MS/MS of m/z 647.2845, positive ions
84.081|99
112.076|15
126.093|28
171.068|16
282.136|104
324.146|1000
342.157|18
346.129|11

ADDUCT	[2M+H]+
FORMULA	C17H17N5O2
FRAGMENTS	324.146 C17H18N5O2+; 282.136 C15H16N5O+; 84.081 C5H10N+
SMILES	CC(=O)N1CCC(C)(c2nc(-c3ccc4nccnc4c3)no2)C1
INSTRUMENT	Bruker timsTOF Pro 2
COLLISION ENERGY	20/40/60 eV combined
CCS	228.8
